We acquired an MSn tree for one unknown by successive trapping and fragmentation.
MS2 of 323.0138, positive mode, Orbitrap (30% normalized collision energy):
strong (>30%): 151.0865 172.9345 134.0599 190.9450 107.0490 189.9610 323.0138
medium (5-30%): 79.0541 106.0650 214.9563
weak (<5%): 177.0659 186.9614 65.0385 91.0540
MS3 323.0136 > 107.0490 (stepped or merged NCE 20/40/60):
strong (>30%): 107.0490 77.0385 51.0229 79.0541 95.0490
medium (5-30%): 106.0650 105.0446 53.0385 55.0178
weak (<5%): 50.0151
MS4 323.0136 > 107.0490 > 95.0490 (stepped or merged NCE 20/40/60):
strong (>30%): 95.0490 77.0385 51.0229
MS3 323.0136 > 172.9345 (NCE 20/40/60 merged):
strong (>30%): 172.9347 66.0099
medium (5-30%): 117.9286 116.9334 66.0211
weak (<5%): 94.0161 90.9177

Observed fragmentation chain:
C12H12BrN4O2+ -(C5H5BrN4O)-> C7H7O+ -(C)-> C6H7O+
C12H12BrN4O2+ -(C8H10N2O)-> C4H2BrN2O+
Q: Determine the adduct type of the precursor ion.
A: [M+H]+
Q: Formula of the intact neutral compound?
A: C12H11BrN4O2
Q: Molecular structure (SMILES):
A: COc1ccccc1C=NNC(=O)c1[nH]ncc1Br
